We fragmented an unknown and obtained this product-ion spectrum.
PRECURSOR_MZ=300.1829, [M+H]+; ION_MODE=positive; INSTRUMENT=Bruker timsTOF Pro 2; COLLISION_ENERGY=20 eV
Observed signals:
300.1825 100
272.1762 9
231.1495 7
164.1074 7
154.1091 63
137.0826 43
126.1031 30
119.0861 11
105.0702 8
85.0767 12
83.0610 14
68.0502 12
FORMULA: C16H21N5O
SMILES: Cc1ccccc1CCC(=O)NC1CNCC1n1ccnn1
